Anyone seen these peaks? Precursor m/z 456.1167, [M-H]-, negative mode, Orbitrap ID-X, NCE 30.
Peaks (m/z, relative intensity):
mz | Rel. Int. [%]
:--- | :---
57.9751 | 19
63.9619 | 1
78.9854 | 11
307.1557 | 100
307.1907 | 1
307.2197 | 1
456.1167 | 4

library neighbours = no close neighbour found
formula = C21H23N5O3S2
precursor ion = C21H22N5O3S2-
fragments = 78.9854 CH3O2S-; 57.9751 CNS-
smiles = O=C(c1ccc(NC2=NC3CS(=O)(=O)CC3S2)cc1)N1CCN(c2ccccn2)CC1
